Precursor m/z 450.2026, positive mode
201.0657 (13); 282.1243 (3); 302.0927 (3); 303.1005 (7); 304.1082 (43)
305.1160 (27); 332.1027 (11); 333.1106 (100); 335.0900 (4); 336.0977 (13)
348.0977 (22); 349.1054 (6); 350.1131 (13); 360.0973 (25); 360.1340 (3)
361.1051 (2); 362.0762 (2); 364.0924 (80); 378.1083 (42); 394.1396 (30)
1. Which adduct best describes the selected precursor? [M+H]+
2. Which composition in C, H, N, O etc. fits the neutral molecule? C25H27N3O5
3. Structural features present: methoxy, benzene ring, pyridine, pyrimidine
4. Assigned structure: CCCCn1c(-c2cc(OC)c(OC)c(OC)c2)nc2c(c(=O)c3ccccc3n2C)c1=O
5. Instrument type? Orbitrap ID-X
6. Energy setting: NCE 60%
